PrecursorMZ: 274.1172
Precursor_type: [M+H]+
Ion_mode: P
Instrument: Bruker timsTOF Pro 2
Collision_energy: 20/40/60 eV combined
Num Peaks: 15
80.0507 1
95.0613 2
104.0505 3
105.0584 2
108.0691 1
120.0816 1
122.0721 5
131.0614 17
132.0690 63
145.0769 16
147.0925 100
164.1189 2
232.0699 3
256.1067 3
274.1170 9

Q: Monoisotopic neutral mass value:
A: 273.1089
Q: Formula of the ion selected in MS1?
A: C12H15F3N3O+
Q: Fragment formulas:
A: 256.1067 C12H13F3N3+
Q: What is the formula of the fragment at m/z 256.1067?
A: C12H13F3N3+
Q: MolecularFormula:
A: C12H14F3N3O
Q: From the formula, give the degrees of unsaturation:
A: 6
Q: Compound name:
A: N-[cyclopropyl(4-methylpyrimidin-2-yl)methyl]-3,3,3-trifluoropropanamide
Q: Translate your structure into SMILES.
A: Cc1ccnc(C(NC(=O)CC(F)(F)F)C2CC2)n1
